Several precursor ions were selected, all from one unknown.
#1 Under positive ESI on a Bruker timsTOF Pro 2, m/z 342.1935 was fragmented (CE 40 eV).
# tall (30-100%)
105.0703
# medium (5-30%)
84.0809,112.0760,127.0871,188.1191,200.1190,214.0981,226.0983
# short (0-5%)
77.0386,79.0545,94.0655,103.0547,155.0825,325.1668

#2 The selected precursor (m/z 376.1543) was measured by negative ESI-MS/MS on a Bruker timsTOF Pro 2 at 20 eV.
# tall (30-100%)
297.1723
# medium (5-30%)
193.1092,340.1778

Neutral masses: 341.1862 from 342.1935 as [M+H]+, 341.1849 from 376.1543 as [M+Cl]-.
FORMULA	C18H23N5O2
FRAGMENTS	from the [M+H]+ precursor, 226.0983 C13H12N3O+, 214.0981 C12H12N3O+, 112.0760 C6H10NO+, 105.0703 C8H9+, 84.0809 C5H10N+
SMILES	NC(=O)N1CCCC(C(=O)Nc2ccnn2CCc2ccccc2)C1
NAME	N3-[1-(2-phenylethyl)-1H-pyrazol-5-yl]piperidine-1,3-dicarboxamide
